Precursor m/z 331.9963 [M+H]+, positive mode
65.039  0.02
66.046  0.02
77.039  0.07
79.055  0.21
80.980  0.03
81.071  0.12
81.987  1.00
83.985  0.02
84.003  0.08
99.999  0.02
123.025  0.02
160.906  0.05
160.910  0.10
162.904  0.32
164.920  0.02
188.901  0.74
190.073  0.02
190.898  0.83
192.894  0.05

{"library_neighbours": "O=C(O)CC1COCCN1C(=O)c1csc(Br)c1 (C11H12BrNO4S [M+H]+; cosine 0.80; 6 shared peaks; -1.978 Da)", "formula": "C12H14BrNO3S", "smiles": "O=C(NCC(CC1CC1)C(=O)O)c1csc(Br)c1", "instrument": "Bruker timsTOF Pro 2", "collision_energy": "60 eV", "ccs": "165.8"}
